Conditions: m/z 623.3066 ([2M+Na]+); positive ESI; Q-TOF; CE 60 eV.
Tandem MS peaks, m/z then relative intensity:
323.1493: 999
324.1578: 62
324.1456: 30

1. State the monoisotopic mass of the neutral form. 300.1586
2. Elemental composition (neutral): C16H20N4O2
3. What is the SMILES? O=C(CCc1ccco1)NCC1CCCN1c1cccnn1
